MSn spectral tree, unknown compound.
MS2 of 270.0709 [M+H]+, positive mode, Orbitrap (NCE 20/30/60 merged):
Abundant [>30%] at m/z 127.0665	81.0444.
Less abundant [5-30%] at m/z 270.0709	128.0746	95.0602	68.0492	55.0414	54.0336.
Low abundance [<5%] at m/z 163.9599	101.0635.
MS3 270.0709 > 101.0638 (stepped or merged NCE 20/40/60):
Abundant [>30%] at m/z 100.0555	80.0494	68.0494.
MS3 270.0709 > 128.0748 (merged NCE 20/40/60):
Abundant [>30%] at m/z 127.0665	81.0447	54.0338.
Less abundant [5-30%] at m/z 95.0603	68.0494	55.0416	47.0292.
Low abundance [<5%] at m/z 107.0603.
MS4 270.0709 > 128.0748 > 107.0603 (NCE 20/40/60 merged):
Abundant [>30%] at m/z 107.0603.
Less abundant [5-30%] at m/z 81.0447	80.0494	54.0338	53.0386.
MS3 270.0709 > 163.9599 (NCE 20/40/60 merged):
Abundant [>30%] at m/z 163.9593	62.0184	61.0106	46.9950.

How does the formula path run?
C11H13FN3O2S+ -(C5H4NO2S)-> C6H9FN2+ -(FH2)-> C6H7N2+
Question: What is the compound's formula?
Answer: C11H12FN3O2S
Question: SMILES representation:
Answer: O=S(=O)(Cc1cnn(CCF)c1)c1ccccn1
